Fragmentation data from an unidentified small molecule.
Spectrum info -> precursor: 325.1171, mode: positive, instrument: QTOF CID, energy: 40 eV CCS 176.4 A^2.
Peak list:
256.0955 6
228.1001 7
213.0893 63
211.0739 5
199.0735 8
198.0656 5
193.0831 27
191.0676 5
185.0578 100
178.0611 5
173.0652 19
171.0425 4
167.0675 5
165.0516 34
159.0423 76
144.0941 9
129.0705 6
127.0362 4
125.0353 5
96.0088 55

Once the [M+H]+ adduct is accounted for, M = 325.1171 - 1.0073 = 324.1098 Da.
Within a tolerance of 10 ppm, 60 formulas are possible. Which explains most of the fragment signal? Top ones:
C13H16F4N2O3 +0.4 ppm, 100%
C12H17N6O3P -0.5 ppm, 100%
C16H15F3N2O2 +3.9 ppm, 100%
C14H12N8O2 +4.6 ppm, 100%
Tied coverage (C16H15F3N2O2 / C14H12N8O2). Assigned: C16H15F3N2O2 | +3.9 ppm | RDBE 9
Proposed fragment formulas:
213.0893 C12H12F3+, loss of C4H4N2O2
199.0735 C11H10F3+, loss of C5H6N2O2
185.0578 C10H8F3+, loss of C6H8N2O2
159.0423 C8H6F3+, loss of C8H10N2O2
96.0088 C4H2NO2+, loss of C12H14F3N
Each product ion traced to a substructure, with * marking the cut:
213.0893 *CCC(CC*)c1ccc(C(F)(F)F)cc1
159.0423 *C(*)c1ccc(C(F)(F)F)cc1
96.0088 *C(=O)c1ccon1
The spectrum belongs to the C16H15F3N2O2 compound O=C(c1ccon1)N1CCC(c2ccc(C(F)(F)F)cc2)CC1.
